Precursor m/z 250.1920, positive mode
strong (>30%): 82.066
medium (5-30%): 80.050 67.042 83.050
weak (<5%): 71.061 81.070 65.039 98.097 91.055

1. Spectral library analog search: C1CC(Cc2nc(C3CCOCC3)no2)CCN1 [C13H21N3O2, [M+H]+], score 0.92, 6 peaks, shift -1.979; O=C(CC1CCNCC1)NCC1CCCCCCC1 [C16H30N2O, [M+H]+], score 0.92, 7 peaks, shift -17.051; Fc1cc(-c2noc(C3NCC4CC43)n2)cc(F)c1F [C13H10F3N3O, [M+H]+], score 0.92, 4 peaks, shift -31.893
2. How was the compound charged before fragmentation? [M+H]+
3. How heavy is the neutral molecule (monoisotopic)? 249.1841
4. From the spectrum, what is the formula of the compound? C14H23N3O
5. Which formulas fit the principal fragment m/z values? 82.066 C5H8N+, 67.042 C4H5N+
6. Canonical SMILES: C1CC(Cc2nc(C3CCCCC3)no2)CCN1
7. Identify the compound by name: 4-[(3-cyclohexyl-1,2,4-oxadiazol-5-yl)methyl]piperidine
8. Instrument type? Bruker timsTOF Pro 2
9. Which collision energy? 60 eV
10. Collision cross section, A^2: 164.5
